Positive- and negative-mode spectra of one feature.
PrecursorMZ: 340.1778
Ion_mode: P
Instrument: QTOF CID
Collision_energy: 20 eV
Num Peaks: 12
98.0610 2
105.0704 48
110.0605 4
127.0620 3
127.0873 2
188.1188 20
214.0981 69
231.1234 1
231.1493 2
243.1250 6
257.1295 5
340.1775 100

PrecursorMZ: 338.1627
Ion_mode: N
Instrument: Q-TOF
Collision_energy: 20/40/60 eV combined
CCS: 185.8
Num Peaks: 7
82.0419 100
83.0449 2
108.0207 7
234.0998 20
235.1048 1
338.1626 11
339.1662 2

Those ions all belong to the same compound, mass 339.1705 from 340.1778 as [M+H]+, 339.1700 from 338.1627 as [M-H]-.
What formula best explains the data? C18H21N5O2. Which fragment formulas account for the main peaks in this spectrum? from the [M-H]- precursor, 234.0998 C10H12N5O2-, 108.0207 C4H2N3O-, 82.0419 C3H4N3-. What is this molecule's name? 3-[(3,5-dimethyl-1,2-oxazol-4-yl)methyl]-1-[1-(2-phenylethyl)-1H-pyrazol-5-yl]urea. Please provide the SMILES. Cc1noc(C)c1CNC(=O)Nc1ccnn1CCc1ccccc1.
